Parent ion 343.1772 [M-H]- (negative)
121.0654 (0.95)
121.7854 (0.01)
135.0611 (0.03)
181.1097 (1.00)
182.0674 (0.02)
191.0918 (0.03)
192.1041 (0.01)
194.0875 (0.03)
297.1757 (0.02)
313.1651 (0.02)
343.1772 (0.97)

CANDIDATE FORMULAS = C18H24N4O3 (-1.1 ppm), C16H29N2O4P (-5.9 ppm), C19H22F2N4 (+9.4 ppm); 45 CHNOPSFCl formulas within 10 ppm
FORMULA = C18H24N4O3
SMILES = Cc1cccc(C)c1OCC(=O)N(C)CC1OCCC1c1ncn[nH]1
NAME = 2-(2,6-dimethylphenoxy)-N-methyl-N-{[(2S,3S)-3-(1H-1,2,4-triazol-5-yl)oxolan-2-yl]methyl}acetamide
INSTRUMENT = Bruker timsTOF Pro 2
COLLISION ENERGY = 20 eV
CCS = 191.9
